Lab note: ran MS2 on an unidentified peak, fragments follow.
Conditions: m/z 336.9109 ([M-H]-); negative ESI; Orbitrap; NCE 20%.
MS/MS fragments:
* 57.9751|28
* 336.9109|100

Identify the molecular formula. C12H7BrN2OS2
Functional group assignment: benzene ring; thiophene; pyrimidine; aryl bromide
Canonical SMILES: O=c1[nH]c(=S)[nH]c2scc(-c3ccc(Br)cc3)c12
Known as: 5-(4-bromophenyl)-2-thioxo-2,3-dihydrothieno[2,3-d]pyrimidin-4(1H)-one
